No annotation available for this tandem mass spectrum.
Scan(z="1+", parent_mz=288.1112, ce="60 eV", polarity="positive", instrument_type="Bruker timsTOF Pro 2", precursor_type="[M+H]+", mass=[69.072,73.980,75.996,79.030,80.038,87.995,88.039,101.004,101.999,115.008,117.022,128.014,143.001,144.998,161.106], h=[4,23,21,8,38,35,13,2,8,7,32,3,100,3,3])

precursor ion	C12H19ClN3O3+
fragments	143.001 C5H4ClN2O+, 117.022 C4H6ClN2+, 80.038 C4H4N2+
formula	C12H18ClN3O3
smiles	CC(C)CC(C(=O)O)N(C)C(=O)c1c(Cl)cnn1C
